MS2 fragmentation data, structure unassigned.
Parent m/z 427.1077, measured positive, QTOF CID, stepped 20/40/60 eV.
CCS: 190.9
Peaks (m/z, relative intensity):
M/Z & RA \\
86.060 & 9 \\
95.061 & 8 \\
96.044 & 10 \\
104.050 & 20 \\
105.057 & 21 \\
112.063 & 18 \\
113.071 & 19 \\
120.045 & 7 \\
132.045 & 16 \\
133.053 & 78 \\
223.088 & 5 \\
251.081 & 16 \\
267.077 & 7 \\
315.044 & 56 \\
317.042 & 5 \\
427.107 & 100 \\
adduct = [M+H]+
fragments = 315.044 C15H11N2O4S+, 251.081 C15H11N2O2+, 132.045 C8H6NO+, 113.071 C5H9N2O+, 112.063 C5H8N2O+, 105.057 C7H7N+, 104.050 C7H6N+, 96.044 C5H6NO+
formula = C20H18N4O5S
name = 2-(4-cyanophenoxy)-N-{4-[(3,4-dimethyl-1,2-oxazol-5-yl)sulfamoyl]phenyl}acetamide
smiles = Cc1noc(NS(=O)(=O)c2ccc(NC(=O)COc3ccc(C#N)cc3)cc2)c1C
